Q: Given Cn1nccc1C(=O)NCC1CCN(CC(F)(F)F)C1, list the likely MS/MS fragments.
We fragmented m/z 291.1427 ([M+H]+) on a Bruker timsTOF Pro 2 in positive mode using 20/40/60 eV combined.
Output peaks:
strong (>30%): 291.143 109.040
medium (5-30%): 166.085 164.069
weak (<5%): 273.133 122.072 112.038 110.036
Ion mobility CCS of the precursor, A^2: 160.7
